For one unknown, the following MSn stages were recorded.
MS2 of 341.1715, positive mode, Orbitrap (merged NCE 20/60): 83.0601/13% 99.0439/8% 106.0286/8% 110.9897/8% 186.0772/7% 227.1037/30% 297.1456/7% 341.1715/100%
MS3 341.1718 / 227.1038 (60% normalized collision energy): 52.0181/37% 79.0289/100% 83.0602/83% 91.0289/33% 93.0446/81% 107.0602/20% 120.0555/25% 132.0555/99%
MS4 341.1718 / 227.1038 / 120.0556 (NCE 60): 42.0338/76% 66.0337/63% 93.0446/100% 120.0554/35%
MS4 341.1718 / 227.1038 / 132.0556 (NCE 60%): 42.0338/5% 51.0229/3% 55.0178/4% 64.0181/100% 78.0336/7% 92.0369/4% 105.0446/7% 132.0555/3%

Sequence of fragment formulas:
C17H21N6O2+, minus C6H10O2 gives C11H11N6+, minus C5H5N3 gives C6H6N3+
What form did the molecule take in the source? [M+H]+. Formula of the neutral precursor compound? C17H20N6O2. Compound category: Azaspirodecane derivatives. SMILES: Cc1nccn1-c1cc(N2CCC3(CC2)OCCO3)nc2ccnn12.
